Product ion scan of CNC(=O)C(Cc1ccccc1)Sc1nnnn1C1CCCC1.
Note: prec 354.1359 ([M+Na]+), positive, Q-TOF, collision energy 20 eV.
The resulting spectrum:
tall, > 30 %: 354.136 [C16H21N5NaOS+], 125.999 [C3H5NNaOS+], 326.130. medium, 5–30 %: 184.074 [C10H11NNaO+], 258.067, 185.080, 217.051. short, ≤ 5 %: 243.056, 216.046 [C10H11NNaOS+], 328.130.
Collision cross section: 185.0
